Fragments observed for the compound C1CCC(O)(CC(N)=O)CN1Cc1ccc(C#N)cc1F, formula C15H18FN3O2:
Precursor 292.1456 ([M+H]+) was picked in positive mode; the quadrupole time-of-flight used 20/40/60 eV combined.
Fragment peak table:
96.0811=35(C6H10N+) 107.0295=207(C7H4F+) 108.0246=22 134.0405=1000(C8H5FN+) 163.0669=51(C9H8FN2+) 229.1142=397(C14H14FN2+) 231.1275=36 257.1093=20(C15H14FN2O+) 274.1354=445(C15H17FN3O+) 275.1200=50(C15H16FN2O2+) 292.1458=330(C15H19FN3O2+)
